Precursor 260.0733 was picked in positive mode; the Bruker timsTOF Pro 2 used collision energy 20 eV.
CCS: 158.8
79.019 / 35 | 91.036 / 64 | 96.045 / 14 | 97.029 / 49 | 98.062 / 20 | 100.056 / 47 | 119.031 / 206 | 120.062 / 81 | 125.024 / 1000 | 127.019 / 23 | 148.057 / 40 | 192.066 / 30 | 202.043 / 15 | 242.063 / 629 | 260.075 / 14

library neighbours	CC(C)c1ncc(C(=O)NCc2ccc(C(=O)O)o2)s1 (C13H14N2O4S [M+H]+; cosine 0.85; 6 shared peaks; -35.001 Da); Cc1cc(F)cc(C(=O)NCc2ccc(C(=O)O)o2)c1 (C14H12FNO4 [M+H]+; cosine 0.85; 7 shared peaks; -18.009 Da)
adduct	[M+H]+
formula	C11H11F2NO4
neutral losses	H2O (water) to 242.063
smiles	CC1(C(=O)NCc2ccc(C(=O)O)o2)CC1(F)F
